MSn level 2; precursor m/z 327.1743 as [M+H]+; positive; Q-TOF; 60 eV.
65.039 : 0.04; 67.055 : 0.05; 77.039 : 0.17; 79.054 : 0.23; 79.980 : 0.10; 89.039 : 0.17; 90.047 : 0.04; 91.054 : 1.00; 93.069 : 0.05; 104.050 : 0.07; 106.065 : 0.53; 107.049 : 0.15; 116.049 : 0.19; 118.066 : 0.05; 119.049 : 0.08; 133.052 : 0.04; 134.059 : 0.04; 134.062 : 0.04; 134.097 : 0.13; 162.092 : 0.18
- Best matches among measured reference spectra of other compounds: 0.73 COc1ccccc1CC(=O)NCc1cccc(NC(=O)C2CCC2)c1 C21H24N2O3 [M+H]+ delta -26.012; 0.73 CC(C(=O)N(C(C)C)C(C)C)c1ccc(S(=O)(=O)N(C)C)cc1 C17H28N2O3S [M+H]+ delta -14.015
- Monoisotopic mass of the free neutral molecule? 326.1664
- Which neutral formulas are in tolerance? C16H26N2O3S (+1.9 ppm), C13H28Cl2N4O (+9.2 ppm), C11H24F2N6OS (-9.2 ppm); 38 CHNOPSFCl formulas within 10 ppm
- What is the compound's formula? C16H26N2O3S
- Product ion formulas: 106.065 C7H8N+, 91.054 C7H7+, 79.054 C6H7+
- Compound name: N-ethyl-N-(2-ethylbutyl)-2-(4-sulfamoylphenyl)acetamide
- Best-matching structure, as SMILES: CCN(CC(CC)CC)C(=O)Cc1ccc(S(N)(=O)=O)cc1
